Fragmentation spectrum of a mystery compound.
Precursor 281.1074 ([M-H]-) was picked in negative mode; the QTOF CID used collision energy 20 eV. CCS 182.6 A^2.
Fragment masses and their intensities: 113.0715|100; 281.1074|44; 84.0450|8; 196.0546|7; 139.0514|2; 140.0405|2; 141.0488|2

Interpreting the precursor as [M-H]- gives M = 281.1074 + 1.0073, i.e. 282.1147 Da.
formula_candidates=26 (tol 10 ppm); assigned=C12H18N4O2S; error=-1.3 ppm; rdbe=6
Top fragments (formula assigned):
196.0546 C8H10N3OS-, loss of C4H7NO
113.0715 C5H9N2O-, loss of C7H8N2OS
84.0450 C4H6NO-, loss of C8H11N3OS
Substructure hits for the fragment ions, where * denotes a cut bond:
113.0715 *N1CC(C)(C(N)=O)C1
Formula C12H18N4O2S - structure CCc1nc(NC(=O)N2CC(C)(C(N)=O)C2)sc1C.
